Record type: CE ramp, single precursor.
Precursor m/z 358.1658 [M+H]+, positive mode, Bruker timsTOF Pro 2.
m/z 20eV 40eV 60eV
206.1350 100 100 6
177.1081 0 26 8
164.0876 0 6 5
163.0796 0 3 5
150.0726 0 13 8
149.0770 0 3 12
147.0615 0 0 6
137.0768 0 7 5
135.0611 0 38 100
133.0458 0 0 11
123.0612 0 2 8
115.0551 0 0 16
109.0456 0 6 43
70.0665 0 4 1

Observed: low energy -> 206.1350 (C13H17FN+) base peak; high energy -> 135.0611 (C9H8F+) base peak.
- Formula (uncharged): C16H19F4N5
- Predicted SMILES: CC1(C)C(c2ccccc2F)CCN1Cc1nnnn1CC(F)(F)F
